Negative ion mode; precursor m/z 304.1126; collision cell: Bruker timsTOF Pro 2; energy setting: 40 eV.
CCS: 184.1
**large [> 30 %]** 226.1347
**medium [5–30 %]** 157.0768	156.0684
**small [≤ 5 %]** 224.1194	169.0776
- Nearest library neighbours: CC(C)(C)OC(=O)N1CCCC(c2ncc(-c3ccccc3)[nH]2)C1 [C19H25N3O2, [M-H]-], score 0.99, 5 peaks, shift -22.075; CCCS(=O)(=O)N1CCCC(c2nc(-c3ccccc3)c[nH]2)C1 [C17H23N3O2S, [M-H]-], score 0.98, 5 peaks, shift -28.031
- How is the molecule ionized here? [M-H]-
- Neutral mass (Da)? 305.1198
- Formulas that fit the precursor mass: C15H19N3O2S (+0.3 ppm), C10H22F3N3S2 (-2.8 ppm), C20H16FNO (-5.6 ppm); 39 CHNOPSFCl formulas within 10 ppm
- Determine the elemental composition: C15H19N3O2S
- Translate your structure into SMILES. CS(=O)(=O)N1CCCC(c2nc(-c3ccccc3)c[nH]2)C1
